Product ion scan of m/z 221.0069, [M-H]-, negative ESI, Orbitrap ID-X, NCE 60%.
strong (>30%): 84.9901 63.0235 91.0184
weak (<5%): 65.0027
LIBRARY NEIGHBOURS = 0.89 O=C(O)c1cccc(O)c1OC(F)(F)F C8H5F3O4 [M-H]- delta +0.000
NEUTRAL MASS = 222.0140
FORMULA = C8H5F3O4
PRECURSOR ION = C8H4F3O4-
FRAGMENTS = 91.0184 C6H3O-, 84.9901 CF3O-, 63.0235 C5H3-
SMILES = O=C(O)c1cc(O)cc(OC(F)(F)F)c1
NAME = 3-hydroxy-5-(trifluoromethoxy)benzoic acid
